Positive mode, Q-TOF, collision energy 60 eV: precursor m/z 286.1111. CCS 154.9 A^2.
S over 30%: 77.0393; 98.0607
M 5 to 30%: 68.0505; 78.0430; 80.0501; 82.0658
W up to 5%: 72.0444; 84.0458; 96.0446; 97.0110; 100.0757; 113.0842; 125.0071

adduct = [M+H]+
precursor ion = C13H20NO4S+
fragments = 98.0607 C5H8NO+, 77.0393 C6H5+, 68.0505 C4H6N+
diagnostic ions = 77.0393 = phenyl
formula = C13H19NO4S
groups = methoxy, sulfonamide, benzene ring, pyrrolidine
smiles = COCC1CC(OC)CN1S(=O)(=O)c1ccccc1
